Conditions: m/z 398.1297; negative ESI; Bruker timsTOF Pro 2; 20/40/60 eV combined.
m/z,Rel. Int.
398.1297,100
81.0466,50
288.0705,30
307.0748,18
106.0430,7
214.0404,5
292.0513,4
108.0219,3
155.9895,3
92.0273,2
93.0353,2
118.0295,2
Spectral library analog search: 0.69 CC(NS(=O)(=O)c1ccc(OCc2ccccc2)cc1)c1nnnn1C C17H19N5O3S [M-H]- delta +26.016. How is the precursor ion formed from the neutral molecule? [M-H]-. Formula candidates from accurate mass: C19H21N5O3S (+1.2 ppm), C11H22F5N5O3S (+1.6 ppm), C11H25F4N5O2S2 (-4.0 ppm), C16H31ClNO4PS (-7.6 ppm); 131 CHNOPSFCl formulas within 10 ppm. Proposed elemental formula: C19H21N5O3S. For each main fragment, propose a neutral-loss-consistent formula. 307.0748 C12H13N5O3S-, 288.0705 C15H14NO3S-, 214.0404 C6H8N5O2S-. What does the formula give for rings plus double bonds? 12. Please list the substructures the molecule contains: sulfonamide, benzene ring. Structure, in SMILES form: c1(COc2ccc(S(=O)(=O)NC(C)c3nnnn3C3CC3)cc2)ccccc1.
